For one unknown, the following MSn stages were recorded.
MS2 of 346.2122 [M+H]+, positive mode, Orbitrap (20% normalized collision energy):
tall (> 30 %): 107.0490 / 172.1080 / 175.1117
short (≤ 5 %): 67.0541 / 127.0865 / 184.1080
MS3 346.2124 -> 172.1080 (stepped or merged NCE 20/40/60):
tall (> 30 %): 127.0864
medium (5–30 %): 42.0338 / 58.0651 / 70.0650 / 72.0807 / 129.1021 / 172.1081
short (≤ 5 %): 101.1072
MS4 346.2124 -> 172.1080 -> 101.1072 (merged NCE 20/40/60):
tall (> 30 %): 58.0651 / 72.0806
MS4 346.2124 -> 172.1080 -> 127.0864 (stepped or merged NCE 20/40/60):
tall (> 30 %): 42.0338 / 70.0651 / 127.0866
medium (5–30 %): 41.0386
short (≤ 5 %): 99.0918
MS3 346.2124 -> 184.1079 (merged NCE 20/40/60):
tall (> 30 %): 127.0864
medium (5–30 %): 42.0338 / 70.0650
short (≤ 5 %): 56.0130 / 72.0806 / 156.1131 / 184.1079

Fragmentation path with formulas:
C19H28N3O3+ -(C12H14O)-> C7H14N3O2+ -(C2HNO2)-> C5H13N2+
C19H28N3O3+ -(C12H14O)-> C7H14N3O2+ -(CH3NO)-> C6H11N2O+
C19H28N3O3+ -(C11H14O)-> C8H14N3O2+
1. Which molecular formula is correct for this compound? C19H27N3O3
2. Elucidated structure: CC1CN(C(=O)NCc2ccccc2OC2CCCC2)CC(=O)N1C
